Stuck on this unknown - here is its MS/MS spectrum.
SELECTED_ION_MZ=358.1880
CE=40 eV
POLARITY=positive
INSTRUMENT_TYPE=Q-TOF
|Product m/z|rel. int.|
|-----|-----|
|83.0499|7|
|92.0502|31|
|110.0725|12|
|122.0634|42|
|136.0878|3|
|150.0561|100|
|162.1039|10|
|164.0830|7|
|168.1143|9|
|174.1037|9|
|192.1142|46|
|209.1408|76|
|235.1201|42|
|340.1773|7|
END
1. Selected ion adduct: [M+H]+
2. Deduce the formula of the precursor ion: C18H24N5O3+
3. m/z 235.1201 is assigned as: C11H15N4O2+
4. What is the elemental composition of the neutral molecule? C18H23N5O3
5. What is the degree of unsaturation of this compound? 10
6. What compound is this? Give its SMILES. COc1cccnc1CC(=O)NC1CCOCC1Nc1ccnc(C)n1
